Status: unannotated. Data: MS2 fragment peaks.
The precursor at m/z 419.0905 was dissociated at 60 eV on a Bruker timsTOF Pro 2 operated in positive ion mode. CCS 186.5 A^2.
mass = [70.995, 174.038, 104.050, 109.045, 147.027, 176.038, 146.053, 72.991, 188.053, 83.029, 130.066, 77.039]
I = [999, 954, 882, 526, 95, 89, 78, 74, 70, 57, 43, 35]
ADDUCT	[M+H]+
NEUTRAL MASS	418.0821
PRECURSOR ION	C20H20FN2O3S2+
FRAGMENTS	109.045 C7H6F+; 104.050 C7H6N+; 77.039 C6H5+
DIAGNOSTIC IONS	109.045 = fluorobenzyl; 77.039 = phenyl
FORMULA	C20H19FN2O3S2
RDBE	12
GROUPS	amide, sulfone, benzene ring, thiazole, aryl fluoride
SMILES	CN(Cc1cccc(F)c1)C(=O)CS(=O)(=O)Cc1csc(-c2ccccc2)n1
